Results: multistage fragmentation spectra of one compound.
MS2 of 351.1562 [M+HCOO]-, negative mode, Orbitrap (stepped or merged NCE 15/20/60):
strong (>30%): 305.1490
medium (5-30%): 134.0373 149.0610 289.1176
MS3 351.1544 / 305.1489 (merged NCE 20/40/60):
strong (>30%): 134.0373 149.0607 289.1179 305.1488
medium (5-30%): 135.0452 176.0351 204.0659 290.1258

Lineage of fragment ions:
C17H23N2O6-, minus CH2O2 gives C16H21N2O4-
Formula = C16H22N2O4
Smiles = COc1cc(C=CC(=O)NCCCCNC(C)=O)ccc1O
